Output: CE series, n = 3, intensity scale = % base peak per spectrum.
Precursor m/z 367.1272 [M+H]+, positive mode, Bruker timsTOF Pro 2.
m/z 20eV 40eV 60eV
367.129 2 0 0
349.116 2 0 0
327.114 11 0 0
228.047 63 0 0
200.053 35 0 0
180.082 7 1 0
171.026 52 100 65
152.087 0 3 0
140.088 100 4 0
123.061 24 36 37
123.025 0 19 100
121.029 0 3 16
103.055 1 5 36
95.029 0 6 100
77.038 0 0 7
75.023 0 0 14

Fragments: 327.114 C18H16FN2O3+, 228.047 C10H8F2NO3+, 123.025 C7H4FO+, 121.029 C7H5O2+, 103.055 C8H7+, 95.029 C6H4F+, 75.023 C6H3+
Formula: C18H17F3N2O3
Smiles: O=C(CNC(=O)c1ccccc1OC(F)F)NCCc1ccccc1F
